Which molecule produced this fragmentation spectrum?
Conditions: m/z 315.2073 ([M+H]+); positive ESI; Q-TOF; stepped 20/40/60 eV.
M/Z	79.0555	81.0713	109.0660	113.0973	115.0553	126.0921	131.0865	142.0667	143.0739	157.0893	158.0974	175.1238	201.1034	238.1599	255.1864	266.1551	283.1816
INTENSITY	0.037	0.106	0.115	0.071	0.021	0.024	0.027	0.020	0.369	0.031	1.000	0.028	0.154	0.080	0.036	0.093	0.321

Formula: C19H26N2O2
Smiles: COC1(C(=O)NCCc2c[nH]c3c(C)cccc23)CCCCC1
Name: 1-methoxy-N-[2-(7-methyl-1H-indol-3-yl)ethyl]cyclohexane-1-carboxamide
